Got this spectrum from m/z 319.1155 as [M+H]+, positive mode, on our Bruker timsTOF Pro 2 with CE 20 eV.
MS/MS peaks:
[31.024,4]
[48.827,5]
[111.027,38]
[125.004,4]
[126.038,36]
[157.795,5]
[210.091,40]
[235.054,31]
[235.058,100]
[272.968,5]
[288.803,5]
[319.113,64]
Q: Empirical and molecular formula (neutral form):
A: C13H22N2O3S2
Q: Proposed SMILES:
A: CN(C)S(=O)(=O)c1ccc(CCNC(=O)C(C)(C)C)s1
